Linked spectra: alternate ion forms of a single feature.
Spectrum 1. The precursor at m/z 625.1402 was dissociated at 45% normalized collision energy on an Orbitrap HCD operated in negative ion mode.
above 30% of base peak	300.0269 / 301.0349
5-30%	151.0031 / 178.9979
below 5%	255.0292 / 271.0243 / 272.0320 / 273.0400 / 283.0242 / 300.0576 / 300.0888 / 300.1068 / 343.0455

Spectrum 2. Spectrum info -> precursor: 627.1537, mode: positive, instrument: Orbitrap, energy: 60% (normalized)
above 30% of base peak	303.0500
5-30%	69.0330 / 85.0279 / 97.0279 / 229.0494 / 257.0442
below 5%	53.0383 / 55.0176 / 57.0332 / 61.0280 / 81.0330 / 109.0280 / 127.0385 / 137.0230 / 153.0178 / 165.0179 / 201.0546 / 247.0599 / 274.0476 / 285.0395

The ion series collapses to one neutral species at 626.1475 from 625.1402 as [M-H]-; 626.1464 from 627.1537 as [M+H]+.
formula	C27H30O17
fragments	from the [M-H]- precursor, 301.0349 C15H9O7-, 300.0269 C15H8O7-, 271.0243 C14H7O6-, 151.0031 C7H3O4-
class	Flavonoids
smiles	o1c(-c2ccc(O)c(O)c2)c(OC2OC(COC3OC(CO)C(O)C(O)C3O)C(O)C(O)C2O)c(=O)c2c(O)cc(O)cc12
name	Quercetin 3-gentiobioside
